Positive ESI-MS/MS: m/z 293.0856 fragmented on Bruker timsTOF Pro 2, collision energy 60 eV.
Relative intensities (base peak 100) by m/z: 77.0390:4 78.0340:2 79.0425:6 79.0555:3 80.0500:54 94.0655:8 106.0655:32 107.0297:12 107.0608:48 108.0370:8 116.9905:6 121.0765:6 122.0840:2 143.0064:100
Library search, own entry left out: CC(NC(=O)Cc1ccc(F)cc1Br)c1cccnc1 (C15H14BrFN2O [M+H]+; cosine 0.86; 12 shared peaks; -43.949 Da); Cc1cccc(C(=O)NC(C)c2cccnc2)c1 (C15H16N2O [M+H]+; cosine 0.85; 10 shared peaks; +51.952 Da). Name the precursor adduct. [M+H]+. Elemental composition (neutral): C15H14ClFN2O. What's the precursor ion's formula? C15H15ClFN2O+. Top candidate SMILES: CC(NC(=O)Cc1c(F)cccc1Cl)c1ccncc1.
